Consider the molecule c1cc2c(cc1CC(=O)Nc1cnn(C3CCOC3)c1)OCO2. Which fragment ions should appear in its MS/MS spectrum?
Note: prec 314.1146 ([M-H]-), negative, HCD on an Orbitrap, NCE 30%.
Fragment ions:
[93.0345,12] = C6H5O-
[107.0502,67] = C7H7O-
[108.0204,79] = C4H2N3O-
[109.0296,13] = C6H5O2-
[133.0296,20] = C8H5O2-
[135.0453,100] = C8H7O2-
[151.0399,14] = C8H7O3-
[152.0828,10] = C7H10N3O-
[314.1154,89] = C16H16N3O4-
